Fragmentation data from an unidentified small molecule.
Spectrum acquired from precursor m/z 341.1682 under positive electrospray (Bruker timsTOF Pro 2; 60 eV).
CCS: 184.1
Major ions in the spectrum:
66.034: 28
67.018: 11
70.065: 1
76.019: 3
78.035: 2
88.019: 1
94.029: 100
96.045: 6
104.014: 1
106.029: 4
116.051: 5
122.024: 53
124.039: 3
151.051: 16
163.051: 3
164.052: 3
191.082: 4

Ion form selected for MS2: [M+H]+. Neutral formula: C17H22F2N2O3. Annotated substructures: amide; pyridine; pyrrolidine. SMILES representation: O=C(c1ccnc(OC2CCCCC2)c1)N1CCC(OC(F)F)C1. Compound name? 2-(cyclohexyloxy)-4-[(3S)-3-(difluoromethoxy)pyrrolidine-1-carbonyl]pyridine.
